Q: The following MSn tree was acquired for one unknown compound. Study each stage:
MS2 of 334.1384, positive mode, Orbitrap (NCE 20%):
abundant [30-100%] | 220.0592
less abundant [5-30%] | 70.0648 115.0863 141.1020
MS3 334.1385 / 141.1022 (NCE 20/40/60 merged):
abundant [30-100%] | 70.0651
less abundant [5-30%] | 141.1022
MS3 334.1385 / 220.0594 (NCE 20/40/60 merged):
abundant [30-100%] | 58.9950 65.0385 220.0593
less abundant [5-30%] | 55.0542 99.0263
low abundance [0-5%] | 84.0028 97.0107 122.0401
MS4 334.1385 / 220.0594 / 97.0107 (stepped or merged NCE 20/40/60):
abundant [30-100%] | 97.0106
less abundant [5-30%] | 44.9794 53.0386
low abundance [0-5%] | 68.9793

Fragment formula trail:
C17H21FN3OS+, minus C10H8FNS gives C7H13N2O+
C17H21FN3OS+, minus C5H10N2O gives C12H11FNS+
Precursor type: [M+H]+
Determine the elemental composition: C17H20FN3OS
Top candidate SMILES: Cc1nc(-c2ccc(F)cc2)sc1C(C)NC(=O)C1CCCN1
